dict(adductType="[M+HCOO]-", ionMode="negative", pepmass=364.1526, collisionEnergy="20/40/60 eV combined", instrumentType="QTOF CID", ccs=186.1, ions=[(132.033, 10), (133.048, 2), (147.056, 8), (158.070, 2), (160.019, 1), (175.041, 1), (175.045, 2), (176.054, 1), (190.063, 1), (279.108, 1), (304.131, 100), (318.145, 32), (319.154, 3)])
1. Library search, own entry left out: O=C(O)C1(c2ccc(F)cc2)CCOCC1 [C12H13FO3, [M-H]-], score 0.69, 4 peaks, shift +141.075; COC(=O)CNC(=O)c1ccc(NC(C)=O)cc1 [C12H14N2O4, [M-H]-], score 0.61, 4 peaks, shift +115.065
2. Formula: C16H21N3O4
3. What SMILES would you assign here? OC1(CCNC(=O)c2cnn3cccc(OC)c23)CCCOC1
4. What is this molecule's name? N-[2-(3-hydroxyoxan-3-yl)ethyl]-4-methoxypyrazolo[1,5-a]pyridine-3-carboxamide
